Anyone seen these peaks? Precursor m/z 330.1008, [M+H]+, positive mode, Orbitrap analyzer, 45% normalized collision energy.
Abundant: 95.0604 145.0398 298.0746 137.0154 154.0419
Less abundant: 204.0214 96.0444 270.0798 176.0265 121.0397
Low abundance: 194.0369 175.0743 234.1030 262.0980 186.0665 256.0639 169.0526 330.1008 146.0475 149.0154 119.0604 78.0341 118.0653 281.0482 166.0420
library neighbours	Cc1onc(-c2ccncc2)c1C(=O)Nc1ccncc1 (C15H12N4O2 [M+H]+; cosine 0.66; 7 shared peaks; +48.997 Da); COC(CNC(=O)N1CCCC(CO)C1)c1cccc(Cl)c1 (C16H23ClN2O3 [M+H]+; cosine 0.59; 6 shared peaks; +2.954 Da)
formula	C17H16ClN3O2
precursor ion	C17H17ClN3O2+
fragments	298.0746 C16H13ClN3O+, 270.0798 C15H13ClN3+, 262.0980 C16H12N3O+, 234.1030 C15H12N3+, 186.0665 C10H8N3O+, 154.0419 C8H9ClN+, 145.0398 C8H5N2O+, 137.0154 C8H6Cl+
neutral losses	CH4O (methanol) to 298.0746
rdbe	11
groups	methoxy, benzene ring, pyridine, pyrimidine, aryl chloride
smiles	c1ccc2nc(NCC(OC)c3ccccc3Cl)cc(=O)n2c1
